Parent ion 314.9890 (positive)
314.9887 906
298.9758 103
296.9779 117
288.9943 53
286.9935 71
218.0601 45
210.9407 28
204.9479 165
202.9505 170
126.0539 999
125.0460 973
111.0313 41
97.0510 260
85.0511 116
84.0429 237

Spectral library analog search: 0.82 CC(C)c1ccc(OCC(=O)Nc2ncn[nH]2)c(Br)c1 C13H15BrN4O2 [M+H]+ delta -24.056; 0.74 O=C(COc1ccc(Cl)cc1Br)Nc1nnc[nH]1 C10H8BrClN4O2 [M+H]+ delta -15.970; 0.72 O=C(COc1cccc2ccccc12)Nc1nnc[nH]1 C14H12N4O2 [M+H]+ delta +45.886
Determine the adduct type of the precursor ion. [M+H]+
Based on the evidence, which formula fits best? C10H8BrFN4O2
Elemental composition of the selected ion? C10H9BrFN4O2+
Major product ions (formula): 202.9505 C7H5BrFO+; 125.0460 C4H5N4O+; 97.0510 C3H5N4+
What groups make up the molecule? amide, benzene ring, aryl fluoride, aryl bromide
Q: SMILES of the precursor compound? O=C(COc1ccc(Br)cc1F)Nc1nnc[nH]1
MS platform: Bruker timsTOF Pro 2
Collision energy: 20 eV
CCS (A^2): 165.5
